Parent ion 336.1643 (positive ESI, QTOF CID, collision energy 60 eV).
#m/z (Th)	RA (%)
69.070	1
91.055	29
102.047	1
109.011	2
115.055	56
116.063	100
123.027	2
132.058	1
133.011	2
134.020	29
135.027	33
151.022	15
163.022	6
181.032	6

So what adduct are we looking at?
[M+H]+
Formula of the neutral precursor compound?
C18H25NO3S
Give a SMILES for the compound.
c1cccc2c1C(C(=O)NC1CCCC(C)C1C)CCS2(=O)=O
Which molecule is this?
N-(2,3-dimethylcyclohexyl)-1,1-dioxo-3,4-dihydro-2H-1lambda6-benzothiopyran-4-carboxamide
